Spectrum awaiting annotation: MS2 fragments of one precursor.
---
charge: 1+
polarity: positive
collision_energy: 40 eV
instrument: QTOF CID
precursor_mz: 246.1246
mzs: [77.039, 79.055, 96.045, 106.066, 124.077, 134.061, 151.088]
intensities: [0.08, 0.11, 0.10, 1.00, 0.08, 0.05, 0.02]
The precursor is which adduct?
[M+H]+
Exercise: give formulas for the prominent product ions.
134.061 C8H8NO+, 106.066 C7H8N+, 96.045 C5H6NO+, 77.039 C6H5+
Single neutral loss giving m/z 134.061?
C5H8N2O
Top-ranked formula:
C13H15N3O2
SMILES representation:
CCc1ccnc(C(=O)NCc2cnoc2C)c1
Assigned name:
4-ethyl-N-[(5-methyl-1,2-oxazol-4-yl)methyl]pyridine-2-carboxamide
